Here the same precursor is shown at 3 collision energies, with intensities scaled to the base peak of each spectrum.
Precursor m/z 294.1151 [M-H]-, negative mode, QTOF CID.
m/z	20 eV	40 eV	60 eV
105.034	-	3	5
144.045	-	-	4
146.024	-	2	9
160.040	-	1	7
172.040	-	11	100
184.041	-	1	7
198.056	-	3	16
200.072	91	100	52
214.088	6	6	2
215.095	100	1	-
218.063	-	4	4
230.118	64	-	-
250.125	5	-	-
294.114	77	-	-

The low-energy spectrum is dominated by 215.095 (C13H13NO2-), the high-energy spectrum by 172.040 (C10H6NO2-).
Question: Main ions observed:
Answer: 230.118 C14H16NO2-, 215.095 C13H13NO2-, 200.072 C12H10NO2-, 172.040 C10H6NO2-
Question: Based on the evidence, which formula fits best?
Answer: C15H18FNO4
Question: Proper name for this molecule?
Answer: 1-(2-fluoro-4-methoxybenzoyl)-3-methylpiperidine-2-carboxylic acid
Question: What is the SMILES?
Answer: COc1ccc(C(=O)N2CCCC(C)C2C(=O)O)c(F)c1
